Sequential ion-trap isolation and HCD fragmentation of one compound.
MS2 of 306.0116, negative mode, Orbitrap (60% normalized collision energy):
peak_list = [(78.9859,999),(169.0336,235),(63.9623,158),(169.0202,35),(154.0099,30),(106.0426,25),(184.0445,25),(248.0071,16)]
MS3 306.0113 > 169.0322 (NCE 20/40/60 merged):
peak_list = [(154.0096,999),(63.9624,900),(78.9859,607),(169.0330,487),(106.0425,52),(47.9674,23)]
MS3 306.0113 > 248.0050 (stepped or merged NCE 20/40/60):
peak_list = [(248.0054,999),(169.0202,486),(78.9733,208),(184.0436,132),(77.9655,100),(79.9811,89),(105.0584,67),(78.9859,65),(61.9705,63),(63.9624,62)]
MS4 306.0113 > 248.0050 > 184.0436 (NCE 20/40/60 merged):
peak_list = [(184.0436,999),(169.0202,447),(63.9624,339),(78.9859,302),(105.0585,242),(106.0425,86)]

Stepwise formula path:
C10H12NO6S2- -(C2H3NO4S)-> C8H9O2S-
C10H12NO6S2- -(C2H2O2)-> C8H10NO4S2- -(O2S)-> C8H10NO2S-
{"adduct": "[M-H]-", "formula": "C10H13NO6S2", "smiles": "Cc1ccc(S(C)(=O)=O)cc1S(=O)(=O)NCC(=O)O"}
